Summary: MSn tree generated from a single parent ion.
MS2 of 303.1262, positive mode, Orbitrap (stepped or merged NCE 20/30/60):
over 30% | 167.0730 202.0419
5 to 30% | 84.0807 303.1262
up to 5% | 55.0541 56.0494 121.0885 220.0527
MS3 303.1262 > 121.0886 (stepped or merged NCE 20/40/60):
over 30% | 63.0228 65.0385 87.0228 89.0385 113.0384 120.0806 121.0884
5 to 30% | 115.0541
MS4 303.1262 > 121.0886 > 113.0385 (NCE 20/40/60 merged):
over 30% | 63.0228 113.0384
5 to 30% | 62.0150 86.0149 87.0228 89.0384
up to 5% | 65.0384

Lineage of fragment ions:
C17H20ClN2O+ -(C9H9ClNO)-> C8H11N+
Ion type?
[M+H]+
Formula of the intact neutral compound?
C17H19ClN2O
Tentative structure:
Clc1ccc(C(OC2CCNCC2)c2ccccn2)cc1
